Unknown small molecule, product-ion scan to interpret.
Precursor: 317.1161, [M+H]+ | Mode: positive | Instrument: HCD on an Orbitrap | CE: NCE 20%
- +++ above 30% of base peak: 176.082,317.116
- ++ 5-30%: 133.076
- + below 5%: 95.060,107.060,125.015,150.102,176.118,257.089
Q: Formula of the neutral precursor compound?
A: C16H17ClN4O
Q: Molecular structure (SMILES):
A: O=C(NCc1ccc(Cl)cc1)NC1CN(c2ccccn2)C1
